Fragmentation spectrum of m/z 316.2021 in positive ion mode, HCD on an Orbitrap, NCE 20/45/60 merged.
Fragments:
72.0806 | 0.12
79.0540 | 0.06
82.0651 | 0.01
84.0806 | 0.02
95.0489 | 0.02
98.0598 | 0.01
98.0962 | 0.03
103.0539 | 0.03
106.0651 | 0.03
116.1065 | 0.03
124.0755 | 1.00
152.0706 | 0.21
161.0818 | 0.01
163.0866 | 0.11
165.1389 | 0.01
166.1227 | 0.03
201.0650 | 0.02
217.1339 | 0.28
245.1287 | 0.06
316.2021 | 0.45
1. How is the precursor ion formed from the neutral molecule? [M+H]+
2. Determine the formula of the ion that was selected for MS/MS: C18H26N3O2+
3. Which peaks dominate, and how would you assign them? 217.1339 C13H17N2O+, 163.0866 C9H11N2O+, 152.0706 C8H10NO2+, 124.0755 C7H10NO+, 72.0806 C4H10N+
4. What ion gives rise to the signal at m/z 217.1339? C13H17N2O+
5. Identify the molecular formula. C18H25N3O2
6. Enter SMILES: CCc1ccnc(C(=O)N2CCC(C(=O)N3CCCC3)CC2)c1
